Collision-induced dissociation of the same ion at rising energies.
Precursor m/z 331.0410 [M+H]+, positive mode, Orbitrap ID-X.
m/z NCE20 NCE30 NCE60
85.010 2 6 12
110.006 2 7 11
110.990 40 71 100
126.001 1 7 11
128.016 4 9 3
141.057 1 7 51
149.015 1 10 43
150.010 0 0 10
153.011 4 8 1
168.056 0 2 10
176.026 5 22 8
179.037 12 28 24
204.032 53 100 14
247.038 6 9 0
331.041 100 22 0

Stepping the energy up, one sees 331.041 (C15H12ClN4OS+) lose its lead to 110.990 (C5H3OS+).
1. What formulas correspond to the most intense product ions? 204.032 C10H7ClN3+; 179.037 C9H8ClN2+; 168.056 C10H6N3+; 126.001 C5H4NOS+; 110.990 C5H3OS+; 110.006 C5H4NS+; 85.010 C4H5S+
2. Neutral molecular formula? C15H11ClN4OS
3. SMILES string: O=C(NN=Cc1cn[nH]c1-c1ccc(Cl)cc1)c1cccs1
